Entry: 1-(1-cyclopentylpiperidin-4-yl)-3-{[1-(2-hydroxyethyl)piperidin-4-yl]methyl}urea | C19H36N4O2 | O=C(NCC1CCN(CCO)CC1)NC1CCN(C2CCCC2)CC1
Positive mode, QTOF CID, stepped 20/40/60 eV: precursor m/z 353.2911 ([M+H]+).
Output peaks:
- strong (above 30% of base peak): 185.1290 [C9H17N2O2+]	195.1498 [C11H19N2O+]	353.2921 [C19H37N4O2+]
- medium (5-30%): 84.0811 [C5H10N+]	127.0869 [C6H11N2O+]	142.1231 [C8H16NO+]	152.1441 [C10H18N+]	159.1494 [C8H19N2O+]	167.1182 [C9H15N2O+]	169.1705 [C10H21N2+]
- weak (below 5%): 69.0699 [C5H9+]	82.0656 [C5H8N+]	98.0962 [C6H12N+]
Collision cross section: 190.3
